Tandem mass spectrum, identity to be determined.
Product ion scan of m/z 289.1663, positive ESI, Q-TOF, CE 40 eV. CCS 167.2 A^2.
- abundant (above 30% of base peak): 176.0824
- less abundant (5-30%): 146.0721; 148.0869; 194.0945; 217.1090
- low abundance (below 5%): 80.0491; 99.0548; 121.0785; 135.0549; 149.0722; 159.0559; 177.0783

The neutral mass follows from [M+H]+ as 289.1663 - 1.0073 = 288.1590 Da.
15 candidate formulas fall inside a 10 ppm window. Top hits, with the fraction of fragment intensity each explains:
C15H20N4O2 +1.4 ppm, 98%
C13H25N2O3P -4.4 ppm, 84%
C8H17FN10O +6.7 ppm, 90%
C13H19F3N4 +9.9 ppm, 82%
Fragment-based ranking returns C15H20N4O2; error = +1.4 ppm, RDBE = 8.
Proposed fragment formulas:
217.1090 C11H13N4O+, loss of C4H8O
176.0824 C9H10N3O+, loss of C6H11NO
148.0869 C8H10N3+, loss of C7H11NO2
146.0721 C8H8N3+, loss of C7H13NO2
135.0549 C7H7N2O+, loss of C8H14N2O
Record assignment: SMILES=C=C(C)CN(C)C(=O)c1cc(N2CCNC(=O)C2)ccn1; formula=C15H20N4O2
